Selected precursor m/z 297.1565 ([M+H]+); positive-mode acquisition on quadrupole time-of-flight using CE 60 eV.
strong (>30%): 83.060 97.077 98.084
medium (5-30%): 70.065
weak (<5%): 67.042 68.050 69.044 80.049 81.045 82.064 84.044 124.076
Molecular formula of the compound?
C13H20N4O4
Any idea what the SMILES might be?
Cc1nc(CN2CCN(C3(C(=O)O)CCOC3)CC2)no1
